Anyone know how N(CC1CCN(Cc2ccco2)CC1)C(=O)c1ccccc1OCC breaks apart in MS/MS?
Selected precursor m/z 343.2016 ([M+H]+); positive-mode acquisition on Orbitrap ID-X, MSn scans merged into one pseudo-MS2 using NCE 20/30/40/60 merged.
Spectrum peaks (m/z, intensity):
53.0384 11
65.0384 29
81.0332 100
95.0490 5
121.0282 21
121.0394 5
121.0645 23
131.0489 4
149.0594 30
178.1225 18
261.1596 16
343.2012 85
